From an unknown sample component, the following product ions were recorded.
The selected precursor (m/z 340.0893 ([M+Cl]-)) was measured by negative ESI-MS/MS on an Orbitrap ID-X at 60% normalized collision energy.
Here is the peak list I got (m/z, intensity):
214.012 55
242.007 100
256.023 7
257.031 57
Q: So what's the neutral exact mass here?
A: 305.1198
Q: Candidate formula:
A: C15H19N3O2S
Q: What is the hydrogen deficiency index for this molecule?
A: 8
Q: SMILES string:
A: CNC(=O)Cn1c(CO)cnc1SCc1ccccc1C
